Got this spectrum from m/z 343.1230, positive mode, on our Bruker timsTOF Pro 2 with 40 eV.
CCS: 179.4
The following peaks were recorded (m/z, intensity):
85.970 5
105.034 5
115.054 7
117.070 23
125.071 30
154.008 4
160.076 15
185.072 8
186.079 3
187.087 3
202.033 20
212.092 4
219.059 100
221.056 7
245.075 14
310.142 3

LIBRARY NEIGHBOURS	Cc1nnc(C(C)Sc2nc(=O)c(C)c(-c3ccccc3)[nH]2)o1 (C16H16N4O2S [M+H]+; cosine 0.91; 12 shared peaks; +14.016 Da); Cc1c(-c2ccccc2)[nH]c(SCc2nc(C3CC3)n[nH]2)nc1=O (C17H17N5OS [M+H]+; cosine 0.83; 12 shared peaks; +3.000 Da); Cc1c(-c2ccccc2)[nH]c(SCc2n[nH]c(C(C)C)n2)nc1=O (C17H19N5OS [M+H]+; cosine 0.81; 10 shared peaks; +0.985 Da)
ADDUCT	[M+H]+
FORMULA	C17H18N4O2S
FRAGMENTS	245.075 C13H13N2OS+, 219.059 C11H11N2OS+, 202.033 C11H8NOS+, 185.072 C11H9N2O+, 125.071 C6H9N2O+
SMILES	c1ccc(-c2[nH]c(SC(C)c3nnc(CC)o3)nc(=O)c2C)cc1
NAME	2-{[1-(5-ethyl-1,3,4-oxadiazol-2-yl)ethyl]sulfanyl}-5-methyl-6-phenyl-1,4-dihydropyrimidin-4-one
